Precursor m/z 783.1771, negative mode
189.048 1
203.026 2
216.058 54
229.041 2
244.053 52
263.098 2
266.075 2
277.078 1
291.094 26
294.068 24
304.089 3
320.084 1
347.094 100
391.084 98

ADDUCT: [2M-H]-
NEUTRAL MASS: 392.0921
FORMULA: C20H13FN4O4
FRAGMENTS: 294.068 C16H9FN3O2-
SMILES: c1ccc(-c2nn3c(nc2=O)-c2cc(F)ccc2N2C(=O)CCC23C(=O)O)cc1
INSTRUMENT: Bruker timsTOF Pro 2
COLLISION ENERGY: 20/40/60 eV combined
CCS: 269.2
